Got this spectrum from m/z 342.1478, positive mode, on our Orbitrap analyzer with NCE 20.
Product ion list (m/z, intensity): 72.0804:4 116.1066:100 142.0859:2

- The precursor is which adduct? [M+H]+
- What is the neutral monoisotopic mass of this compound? 341.1409
- Proposed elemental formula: C15H23N3O4S
- Can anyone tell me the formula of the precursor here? C15H24N3O4S+
- Top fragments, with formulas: 116.1066 C6H14NO+, 72.0804 C4H10N+
- Unsaturation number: 6
- Annotated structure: CC1CN(C(=O)NCc2cccc(NS(C)(=O)=O)c2)CCCO1
